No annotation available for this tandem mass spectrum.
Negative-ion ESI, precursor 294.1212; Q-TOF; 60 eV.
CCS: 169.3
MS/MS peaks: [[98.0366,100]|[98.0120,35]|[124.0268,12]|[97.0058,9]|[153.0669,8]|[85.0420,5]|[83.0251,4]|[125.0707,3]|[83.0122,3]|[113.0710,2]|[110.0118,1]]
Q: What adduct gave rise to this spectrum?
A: [M-H]-
Q: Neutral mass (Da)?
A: 295.1281
Q: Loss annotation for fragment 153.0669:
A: C5H7N3O2
Q: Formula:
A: C12H17N5O4
Q: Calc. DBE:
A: 7
Q: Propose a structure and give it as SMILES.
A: CC(C)N1C(=O)CC(NC(=O)Cn2ncn(C)c2=O)C1=O
